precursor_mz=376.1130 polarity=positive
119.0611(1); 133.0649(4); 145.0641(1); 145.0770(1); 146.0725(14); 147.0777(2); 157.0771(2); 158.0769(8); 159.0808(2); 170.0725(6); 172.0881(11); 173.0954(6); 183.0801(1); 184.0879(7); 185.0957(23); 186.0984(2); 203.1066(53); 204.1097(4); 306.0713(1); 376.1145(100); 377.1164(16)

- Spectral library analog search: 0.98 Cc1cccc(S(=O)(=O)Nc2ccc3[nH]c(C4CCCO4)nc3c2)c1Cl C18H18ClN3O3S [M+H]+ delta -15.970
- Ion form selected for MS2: [M+H]+
- So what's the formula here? C18H18FN3O3S
- Parent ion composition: C18H19FN3O3S+
- Calculate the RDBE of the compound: 11
- Contained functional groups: aniline nitrogen; sulfonamide; benzene ring; imidazole; aryl fluoride
- Predicted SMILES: N(c1ccc2[nH]c(C3CCCO3)nc2c1)S(=O)(=O)c1c(C)cccc1F
- Which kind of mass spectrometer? Bruker timsTOF Pro 2
- Which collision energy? stepped 20/40/60 eV
- Collision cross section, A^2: 192.9
